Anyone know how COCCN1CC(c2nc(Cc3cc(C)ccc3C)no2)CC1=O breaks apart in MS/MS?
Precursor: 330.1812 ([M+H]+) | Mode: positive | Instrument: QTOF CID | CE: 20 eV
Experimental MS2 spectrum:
strong (>30%): 298.1558 [C17H20N3O2+] 330.1817 [C18H24N3O3+]
medium (5-30%): 119.0860 [C9H11+] 243.1137 [C14H15N2O2+] 110.0605 [C6H8NO+] 215.1188 [C13H15N2O+] 180.0774 [C8H10N3O2+]
weak (<5%): 227.1191 [C14H15N2O+] 161.1079 [C10H13N2+]
